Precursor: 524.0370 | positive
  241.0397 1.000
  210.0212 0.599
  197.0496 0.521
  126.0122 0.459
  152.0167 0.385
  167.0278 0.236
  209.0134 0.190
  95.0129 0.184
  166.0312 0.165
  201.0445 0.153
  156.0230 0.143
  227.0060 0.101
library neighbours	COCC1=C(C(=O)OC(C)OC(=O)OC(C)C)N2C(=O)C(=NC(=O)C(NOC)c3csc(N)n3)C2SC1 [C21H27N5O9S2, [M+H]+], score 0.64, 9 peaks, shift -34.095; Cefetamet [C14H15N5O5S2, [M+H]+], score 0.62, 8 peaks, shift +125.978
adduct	[M+H]+
neutral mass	523.0290
formula	C19H17N5O7S3
fragments	210.0212 C9H8NO3S+, 209.0134 C7H5N4O2S+, 197.0496 C7H9N4OS+, 167.0278 C7H7N2OS+, 156.0230 C5H6N3OS+, 152.0167 C7H6NOS+, 126.0122 C4H4N3S+, 95.0129 C5H3O2+
smiles	C1(NC(=O)C(=NOC)c2csc(N)n2)C(=O)N2C(C(=O)O)=C(CSC(=O)c3ccco3)CSC12
name	Ceftiofur
instrument	Orbitrap ID-X
collision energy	NCE 30
